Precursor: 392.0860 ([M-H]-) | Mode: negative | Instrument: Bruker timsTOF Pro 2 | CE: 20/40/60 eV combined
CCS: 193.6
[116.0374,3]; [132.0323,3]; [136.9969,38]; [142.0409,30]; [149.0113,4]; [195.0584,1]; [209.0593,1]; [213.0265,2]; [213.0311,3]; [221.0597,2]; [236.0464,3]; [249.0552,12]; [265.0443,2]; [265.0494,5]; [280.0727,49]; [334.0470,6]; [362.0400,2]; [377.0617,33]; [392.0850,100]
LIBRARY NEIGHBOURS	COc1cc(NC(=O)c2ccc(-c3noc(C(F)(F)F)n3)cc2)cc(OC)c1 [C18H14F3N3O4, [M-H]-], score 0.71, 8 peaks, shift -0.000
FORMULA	C18H14F3N3O4
SMILES	O(C)c1cc(OC)ccc1NC(=O)c1ccc(-c2noc(C(F)(F)F)n2)cc1
